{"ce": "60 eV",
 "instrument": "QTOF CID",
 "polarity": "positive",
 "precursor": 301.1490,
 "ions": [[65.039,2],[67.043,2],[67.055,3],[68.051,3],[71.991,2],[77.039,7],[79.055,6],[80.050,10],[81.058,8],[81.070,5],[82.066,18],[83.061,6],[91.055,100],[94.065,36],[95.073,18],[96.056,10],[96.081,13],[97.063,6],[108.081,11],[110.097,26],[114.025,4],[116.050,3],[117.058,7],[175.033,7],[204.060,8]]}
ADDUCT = [M+H]+
FRAGMENTS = 110.097 C7H12N+; 94.065 C6H8N+; 91.055 C7H7+
DIAGNOSTIC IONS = 91.055 = benzyl/tropylium, 77.039 = phenyl
FORMULA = C16H20N4S
RDBE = 9
GROUPS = tertiary amine, aniline nitrogen, benzene ring, pyrrolidine
SMILES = CN1CCC2CN(c3nnc(Cc4ccccc4)s3)CC21
NAME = rac-2-[(3aR,6aR)-1-methyl-octahydropyrrolo[2,3-c]pyrrol-5-yl]-5-benzyl-1,3,4-thiadiazole
